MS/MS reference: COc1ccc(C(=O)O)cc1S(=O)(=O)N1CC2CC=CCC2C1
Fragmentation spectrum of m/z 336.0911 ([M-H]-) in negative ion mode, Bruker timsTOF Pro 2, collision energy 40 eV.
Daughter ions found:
63.9630 5 O2S-
64.9713 8 HO2S-
121.0291 9 C7H5O2-
154.9804 2 C6H3O3S-
186.0595 100 C8H12NO2S-
CCS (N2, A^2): 180.5
